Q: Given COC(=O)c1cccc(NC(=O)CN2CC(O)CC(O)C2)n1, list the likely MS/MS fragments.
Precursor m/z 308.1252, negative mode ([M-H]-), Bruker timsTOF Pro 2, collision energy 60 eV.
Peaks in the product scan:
strong (>30%): 91.0301 [C5H3N2-] 151.0502 [C7H7N2O2-] 93.0454 [C5H5N2-] 92.0374
medium (5-30%): 90.0207 123.0584 107.0610 [C6H7N2-] 123.0532
weak (<5%): 132.0311 133.0408 [C7H5N2O-]
